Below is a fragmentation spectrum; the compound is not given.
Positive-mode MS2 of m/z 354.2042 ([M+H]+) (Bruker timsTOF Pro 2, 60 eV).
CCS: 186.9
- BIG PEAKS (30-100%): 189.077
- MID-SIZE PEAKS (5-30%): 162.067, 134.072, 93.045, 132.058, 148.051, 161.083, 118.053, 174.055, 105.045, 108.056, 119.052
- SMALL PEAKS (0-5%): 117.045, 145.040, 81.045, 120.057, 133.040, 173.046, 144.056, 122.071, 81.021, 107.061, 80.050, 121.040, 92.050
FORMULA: C18H23N7O
SMILES: Cc1nn(C)c(-n2cccn2)c1C(=O)N1CCC(c2ccnn2C)CC1
NAME: 2',5'-dimethyl-4'-[4-(1-methyl-1H-pyrazol-5-yl)piperidine-1-carbonyl]-2'H-1,3'-bipyrazole
